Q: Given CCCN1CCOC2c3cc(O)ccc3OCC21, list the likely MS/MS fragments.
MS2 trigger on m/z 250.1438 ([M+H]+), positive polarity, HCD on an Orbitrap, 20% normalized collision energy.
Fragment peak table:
strong (>30%): 86.0961 [C5H12N+] 250.1442 [C14H20NO3+]
weak (<5%): 44.0494 [C2H6N+] 147.0439 [C9H7O2+]
